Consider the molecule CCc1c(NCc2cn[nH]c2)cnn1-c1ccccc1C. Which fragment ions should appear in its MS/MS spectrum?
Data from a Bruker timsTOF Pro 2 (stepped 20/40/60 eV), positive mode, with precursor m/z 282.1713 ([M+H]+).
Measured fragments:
81.0457 : 0.619
91.0552 : 0.300
146.0951 : 0.260
148.0877 : 0.220
185.1080 : 0.570
202.1345 : 0.937
282.1720 : 1.000
